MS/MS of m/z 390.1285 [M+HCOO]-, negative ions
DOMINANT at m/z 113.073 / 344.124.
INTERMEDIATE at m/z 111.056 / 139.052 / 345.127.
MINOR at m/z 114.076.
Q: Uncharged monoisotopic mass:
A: 345.1300
Q: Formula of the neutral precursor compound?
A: C15H18F3N3O3
Q: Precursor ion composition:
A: C16H19F3N3O5-
Q: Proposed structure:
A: COc1ccc(CNC(=O)NCC(=O)NC2CC2)c(C(F)(F)F)c1
Q: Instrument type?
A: Bruker timsTOF Pro 2
Q: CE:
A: stepped 20/40/60 eV
Q: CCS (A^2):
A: 187.5
